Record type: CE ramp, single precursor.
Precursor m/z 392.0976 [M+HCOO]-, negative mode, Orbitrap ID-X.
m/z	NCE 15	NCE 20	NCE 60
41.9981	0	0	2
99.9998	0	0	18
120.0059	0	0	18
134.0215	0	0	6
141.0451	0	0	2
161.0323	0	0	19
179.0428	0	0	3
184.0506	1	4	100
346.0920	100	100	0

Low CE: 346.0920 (C16H11F3N5O-) most intense. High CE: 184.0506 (C10H6N3O-) most intense.
- Molecular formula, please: C16H12F3N5O
- Identify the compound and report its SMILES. Cc1nc(C(=O)Nc2cccc(-c3ccn[nH]3)c2)cc(C(F)(F)F)n1
